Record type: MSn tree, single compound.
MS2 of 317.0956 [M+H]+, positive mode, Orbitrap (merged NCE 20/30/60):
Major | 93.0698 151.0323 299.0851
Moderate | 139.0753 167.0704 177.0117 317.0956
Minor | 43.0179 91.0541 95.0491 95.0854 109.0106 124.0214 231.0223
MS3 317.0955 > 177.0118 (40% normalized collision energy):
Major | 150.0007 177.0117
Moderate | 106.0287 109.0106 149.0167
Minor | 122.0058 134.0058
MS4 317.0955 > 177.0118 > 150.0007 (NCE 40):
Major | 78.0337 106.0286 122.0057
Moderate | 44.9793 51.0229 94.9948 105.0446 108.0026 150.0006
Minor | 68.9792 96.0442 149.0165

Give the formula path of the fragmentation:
C16H17N2O3S+ -(C8H12O2)-> C8H5N2OS+ -(CHN)-> C7H4NOS+
FORMULA: C16H16N2O3S
SMILES: c12ccccc1nc(NC(=O)C1CC(C)=CCC1C(=O)O)s2
NAME: 6-[(1,3-benzothiazol-2-ylamino)carbonyl]-4-methyl-3-cyclohexene-1-carboxylic acid
